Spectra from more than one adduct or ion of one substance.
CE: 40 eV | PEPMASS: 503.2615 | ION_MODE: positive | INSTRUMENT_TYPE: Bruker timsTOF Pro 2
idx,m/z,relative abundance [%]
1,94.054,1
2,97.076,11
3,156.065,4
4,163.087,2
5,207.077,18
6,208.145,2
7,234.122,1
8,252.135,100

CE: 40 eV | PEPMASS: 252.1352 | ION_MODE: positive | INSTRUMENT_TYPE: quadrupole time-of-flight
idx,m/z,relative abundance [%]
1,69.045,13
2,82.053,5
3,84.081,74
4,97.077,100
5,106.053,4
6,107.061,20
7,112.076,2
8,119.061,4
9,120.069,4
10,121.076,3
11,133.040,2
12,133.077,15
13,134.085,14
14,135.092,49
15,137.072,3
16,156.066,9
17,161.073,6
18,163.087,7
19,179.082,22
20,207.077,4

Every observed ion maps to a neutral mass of 251.1271 from 503.2615 as [2M+H]+; 251.1279 from 252.1352 as [M+H]+.
{"formula": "C12H17N3O3", "fragments": "from the [M+H]+ precursor, 179.082 C9H11N2O2+; 135.092 C8H11N2+; 107.061 C6H7N2+; 97.077 C5H9N2+; 84.081 C5H10N+", "smiles": "CCN1C(=O)CC(C(=O)O)C1c1nccn1CC"}
